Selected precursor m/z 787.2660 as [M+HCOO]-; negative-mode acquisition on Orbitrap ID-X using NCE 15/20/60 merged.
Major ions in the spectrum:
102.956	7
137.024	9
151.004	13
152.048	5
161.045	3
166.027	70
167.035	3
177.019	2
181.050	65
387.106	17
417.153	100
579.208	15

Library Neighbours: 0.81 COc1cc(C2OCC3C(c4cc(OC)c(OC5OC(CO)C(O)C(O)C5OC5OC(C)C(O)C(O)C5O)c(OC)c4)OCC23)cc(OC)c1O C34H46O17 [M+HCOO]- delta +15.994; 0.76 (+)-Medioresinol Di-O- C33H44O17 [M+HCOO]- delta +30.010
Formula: C34H46O18
Class: Lignan glycosides
Np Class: Shikimates and Phenylpropanoids / Lignans / Furofuranoid lignans
Smiles: C(O)C1OC(Oc2c(OC)cc(C3OCC4C(c5cc(OC)c(OC6OC(CO)C(O)C(O)C6O)c(OC)c5)OCC34)cc2OC)C(O)C(O)C1O
Name: Liriodendrin
Reported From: Eleutherococcus senticosus, Viscum album and 29 more
